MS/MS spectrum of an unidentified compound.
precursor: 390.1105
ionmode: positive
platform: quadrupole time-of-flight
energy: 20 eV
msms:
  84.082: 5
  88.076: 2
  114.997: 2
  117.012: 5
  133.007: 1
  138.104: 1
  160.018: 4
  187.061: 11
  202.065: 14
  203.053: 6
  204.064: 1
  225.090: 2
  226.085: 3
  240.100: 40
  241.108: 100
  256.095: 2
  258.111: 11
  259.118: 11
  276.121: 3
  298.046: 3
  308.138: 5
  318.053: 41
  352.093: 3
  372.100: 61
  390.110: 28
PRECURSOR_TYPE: [M+H]+
Formula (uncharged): C16H18F3N3O3S
Give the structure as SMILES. CC1(C)CN(S(=O)(=O)c2c[nH]cn2)CC(c2cccc(C(F)(F)F)c2)O1
